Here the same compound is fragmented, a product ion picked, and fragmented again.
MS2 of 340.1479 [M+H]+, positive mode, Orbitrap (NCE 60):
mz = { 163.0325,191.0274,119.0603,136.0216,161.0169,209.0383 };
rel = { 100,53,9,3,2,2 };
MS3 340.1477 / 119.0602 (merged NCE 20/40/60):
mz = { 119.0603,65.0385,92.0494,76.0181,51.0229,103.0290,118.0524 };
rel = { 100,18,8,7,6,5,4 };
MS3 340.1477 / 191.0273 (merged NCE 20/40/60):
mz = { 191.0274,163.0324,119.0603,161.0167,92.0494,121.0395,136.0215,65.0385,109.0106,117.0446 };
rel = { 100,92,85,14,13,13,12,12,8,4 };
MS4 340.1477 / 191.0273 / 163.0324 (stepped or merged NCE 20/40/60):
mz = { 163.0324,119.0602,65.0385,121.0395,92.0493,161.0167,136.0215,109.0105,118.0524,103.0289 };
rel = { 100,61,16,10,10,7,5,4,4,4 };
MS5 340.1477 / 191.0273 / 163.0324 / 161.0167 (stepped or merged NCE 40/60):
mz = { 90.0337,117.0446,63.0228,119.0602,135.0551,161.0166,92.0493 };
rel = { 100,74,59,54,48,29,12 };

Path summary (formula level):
C19H22N3OS+, minus C10H15N gives C9H7N2OS+, minus CO gives C8H7N2S+, minus H2 gives C8H5N2S+
Question: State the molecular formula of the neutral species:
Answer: C19H21N3OS
Question: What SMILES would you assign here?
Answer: Cc1ccc2c(N)c(C(=O)Nc3ccc(C(C)(C)C)cc3)sc2n1
Question: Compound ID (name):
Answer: 3-amino-N-(4-tert-butylphenyl)-6-methylthieno[2,3-b]pyridine-2-carboxamide
